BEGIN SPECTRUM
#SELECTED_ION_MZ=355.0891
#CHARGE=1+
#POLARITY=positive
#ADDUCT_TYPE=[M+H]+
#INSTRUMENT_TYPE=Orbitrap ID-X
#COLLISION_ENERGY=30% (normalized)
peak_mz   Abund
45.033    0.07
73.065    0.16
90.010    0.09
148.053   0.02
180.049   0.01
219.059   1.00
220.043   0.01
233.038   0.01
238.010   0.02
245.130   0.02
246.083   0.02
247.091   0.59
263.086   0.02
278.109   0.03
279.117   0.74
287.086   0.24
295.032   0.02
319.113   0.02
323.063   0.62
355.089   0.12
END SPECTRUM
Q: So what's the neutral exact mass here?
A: 354.0805
Q: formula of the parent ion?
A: C16H20ClN2O3S+
Q: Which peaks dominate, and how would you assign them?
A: 323.063 C15H16ClN2O2S+; 279.117 C14H19N2O2S+; 278.109 C14H18N2O2S+; 247.091 C13H15N2OS+; 219.059 C11H11N2OS+; 90.010 C3H5ClN+; 73.065 C4H9O+; 45.033 C2H5O+
Q: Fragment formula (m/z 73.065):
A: C4H9O+
Q: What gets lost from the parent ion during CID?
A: CH4O (methanol) to 323.063
Q: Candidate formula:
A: C16H19ClN2O3S
Q: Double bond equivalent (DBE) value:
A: 8
Q: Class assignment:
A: Phenol ethers / Anisoles
Q: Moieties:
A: amide; methoxy; benzene ring; thiazole
Q: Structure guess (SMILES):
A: COCCCN(C(=O)CCl)c1nc(-c2ccc(OC)cc2)cs1
